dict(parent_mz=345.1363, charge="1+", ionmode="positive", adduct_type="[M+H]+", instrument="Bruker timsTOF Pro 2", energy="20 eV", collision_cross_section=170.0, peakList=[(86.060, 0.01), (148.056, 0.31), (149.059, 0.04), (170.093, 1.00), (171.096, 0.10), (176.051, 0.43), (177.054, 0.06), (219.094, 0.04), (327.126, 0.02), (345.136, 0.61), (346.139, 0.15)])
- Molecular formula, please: C17H17FN4O3
- Fragmentation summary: 219.094 C12H12FN2O+, 176.051 C10H7FNO+, 170.093 C7H12N3O2+, 148.056 C9H7FN+
- Please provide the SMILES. Cc1nnc(C2CN(C(=O)Cc3c[nH]c4ccc(F)cc34)CCO2)o1
- Name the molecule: 2-(5-fluoro-1H-indol-3-yl)-1-[2-(5-methyl-1,3,4-oxadiazol-2-yl)morpholin-4-yl]ethan-1-one
